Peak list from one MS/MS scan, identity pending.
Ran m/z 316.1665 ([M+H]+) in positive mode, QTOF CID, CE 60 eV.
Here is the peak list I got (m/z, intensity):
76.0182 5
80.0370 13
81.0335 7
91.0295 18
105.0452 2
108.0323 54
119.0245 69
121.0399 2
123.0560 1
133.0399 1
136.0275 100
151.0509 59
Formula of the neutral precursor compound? C17H21N3O3. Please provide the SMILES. COc1ccc(NC(=O)N(Cc2ccco2)C2CCCC2)cn1.
